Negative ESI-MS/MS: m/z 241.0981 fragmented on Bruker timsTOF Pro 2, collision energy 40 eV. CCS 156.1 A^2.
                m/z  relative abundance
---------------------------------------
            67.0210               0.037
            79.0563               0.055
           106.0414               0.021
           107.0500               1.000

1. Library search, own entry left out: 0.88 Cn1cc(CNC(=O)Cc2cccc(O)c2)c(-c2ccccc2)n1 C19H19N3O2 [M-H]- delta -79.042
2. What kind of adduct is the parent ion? [M-H]-
3. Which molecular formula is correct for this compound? C14H14N2O2
4. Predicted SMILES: Cc1ccncc1NC(=O)Cc1cccc(O)c1
